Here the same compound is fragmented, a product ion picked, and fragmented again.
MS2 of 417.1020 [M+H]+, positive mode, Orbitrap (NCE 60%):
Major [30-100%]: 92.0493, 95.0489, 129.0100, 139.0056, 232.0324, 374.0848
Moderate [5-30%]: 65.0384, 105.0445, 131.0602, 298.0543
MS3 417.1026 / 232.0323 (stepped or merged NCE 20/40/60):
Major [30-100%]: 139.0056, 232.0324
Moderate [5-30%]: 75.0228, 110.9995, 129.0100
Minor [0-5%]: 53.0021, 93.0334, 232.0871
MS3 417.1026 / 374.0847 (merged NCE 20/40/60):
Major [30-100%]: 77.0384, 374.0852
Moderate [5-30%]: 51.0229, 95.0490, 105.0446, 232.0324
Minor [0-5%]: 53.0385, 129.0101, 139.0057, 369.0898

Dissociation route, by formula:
C22H15ClFN6+, minus HN3 gives C22H14ClFN3+
- Molecular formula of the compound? C22H14ClFN6
- What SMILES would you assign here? Fc1ccccc1-c1c(-c2nnnn2-c2ccccc2)cnn1-c1cccc(Cl)c1
